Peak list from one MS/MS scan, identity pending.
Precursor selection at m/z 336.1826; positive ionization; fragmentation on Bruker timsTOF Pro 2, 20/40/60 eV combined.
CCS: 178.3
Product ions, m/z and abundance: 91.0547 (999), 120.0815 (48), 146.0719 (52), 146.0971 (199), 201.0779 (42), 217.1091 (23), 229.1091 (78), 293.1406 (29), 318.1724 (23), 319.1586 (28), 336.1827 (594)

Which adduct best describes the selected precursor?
[M+H]+
Predicted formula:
C19H21N5O
Identify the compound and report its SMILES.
N#Cc1cccnc1NCCNC(=O)C1CCN1Cc1ccccc1
